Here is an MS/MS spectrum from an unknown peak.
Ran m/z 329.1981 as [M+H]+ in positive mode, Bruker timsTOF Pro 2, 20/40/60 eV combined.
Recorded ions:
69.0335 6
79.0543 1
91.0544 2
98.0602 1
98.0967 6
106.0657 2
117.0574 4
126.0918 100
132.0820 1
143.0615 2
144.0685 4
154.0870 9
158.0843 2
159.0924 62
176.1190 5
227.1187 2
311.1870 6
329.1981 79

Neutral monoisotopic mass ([M+H]+): 329.1981 - 1.0073 = 328.1908 Da
For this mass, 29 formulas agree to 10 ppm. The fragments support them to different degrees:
C9H26FN8O2P +2.4 ppm, 90%
C18H24N4O2 +2.7 ppm, 100%
C11H21FN10O +7.4 ppm, 96%
Since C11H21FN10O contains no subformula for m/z 154.0870, and C18H24N4O2 yields C8H12NO2+, the latter is preferred.
Preferred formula C18H24N4O2 -- +2.7 ppm, RDBE 9, strongest fragment support.
Fragment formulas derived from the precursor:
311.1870 C18H23N4O+, loss of water (H2O)
176.1190 C10H14N3+, loss of C8H11NO2
159.0924 C10H11N2+, loss of C8H14N2O2
154.0870 C8H12NO2+, loss of C10H13N3
144.0685 C9H8N2+, loss of C9H17N2O2
126.0918 C7H12NO+, loss of C11H13N3O
98.0967 C6H12N+, loss of C12H13N3O2
69.0335 C4H5O+, loss of C14H20N4O
Fragment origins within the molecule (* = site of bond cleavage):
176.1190 *NCc1nc2cccc(C)c2n1C
159.0924 *Cc1nc2cccc(C)c2n1C
154.0870 *C(=O)C(CC)N1CCCC1=O
144.0685 *c1nc2cccc(C)c2n1C
So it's CCC(C(=O)NCc1nc2cccc(C)c2n1C)N1CCCC1=O, which fits C18H24N4O2.
Stereochemistry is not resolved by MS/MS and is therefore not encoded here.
